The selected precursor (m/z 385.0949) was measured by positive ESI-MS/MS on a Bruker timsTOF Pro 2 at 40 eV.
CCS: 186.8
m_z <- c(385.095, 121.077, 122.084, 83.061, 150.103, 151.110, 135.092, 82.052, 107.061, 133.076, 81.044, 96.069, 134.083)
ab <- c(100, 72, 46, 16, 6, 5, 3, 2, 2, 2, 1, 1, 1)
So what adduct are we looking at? [M+H]+
Write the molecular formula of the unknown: C16H15F3N4O2S
Structure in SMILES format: c1c(S(=O)(=O)NCC2CCn3ccnc3C2)ccc(C#N)c1C(F)(F)F
Molecule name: 4-cyano-N-({5H,6H,7H,8H-imidazo[1,2-a]pyridin-7-yl}methyl)-3-(trifluoromethyl)benzene-1-sulfonamide
